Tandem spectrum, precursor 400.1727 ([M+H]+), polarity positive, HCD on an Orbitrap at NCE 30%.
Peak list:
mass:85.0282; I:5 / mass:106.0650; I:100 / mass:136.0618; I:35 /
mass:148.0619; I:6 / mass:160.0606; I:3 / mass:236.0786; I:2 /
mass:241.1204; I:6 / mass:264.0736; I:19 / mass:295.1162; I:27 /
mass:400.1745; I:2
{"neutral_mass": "399.1655", "precursor_ion": "C18H22N7O4+", "fragments": "295.1162 C11H15N6O4+, 264.0736 C10H10N5O4+, 241.1204 C12H13N6+, 136.0618 C5H6N5+, 106.0650 C7H8N+", "diagnostic_ions": "136.0618 = protonated adenine", "formula": "C18H21N7O4", "rdbe": "12", "class": "Nucleosides, nucleotides, and analogues > Purine nucleosides", "groups": "amide; alcohol; aniline nitrogen; benzene ring; imidazole; pyrimidine", "name": "Ab-meca", "smiles": "N(Cc1ccc(N)cc1)c1ncnc2c1ncn2C1OC(C(=O)NC)C(O)C1O"}
